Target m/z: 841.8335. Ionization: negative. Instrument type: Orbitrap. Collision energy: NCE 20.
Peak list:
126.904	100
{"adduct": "[M+Cl]-", "formula": "C18H24I3N3O9", "groups": "amide; alcohol; benzene ring", "name": "ioversol", "smiles": "c1(C(=O)NCC(O)CO)c(I)c(C(=O)NCC(O)CO)c(I)c(N(CCO)C(=O)CO)c1I"}
